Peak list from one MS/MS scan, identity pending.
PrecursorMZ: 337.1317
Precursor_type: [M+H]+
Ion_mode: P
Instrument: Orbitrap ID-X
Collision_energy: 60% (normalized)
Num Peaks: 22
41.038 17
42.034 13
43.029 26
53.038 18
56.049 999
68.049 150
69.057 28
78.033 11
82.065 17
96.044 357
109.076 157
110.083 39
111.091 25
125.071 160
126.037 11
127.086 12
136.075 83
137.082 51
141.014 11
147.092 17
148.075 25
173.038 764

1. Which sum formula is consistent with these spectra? C15H20N4O3S
2. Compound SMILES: Cc1nn(C)c(C)c1S(=O)(=O)N1CCC(Oc2ccccn2)C1
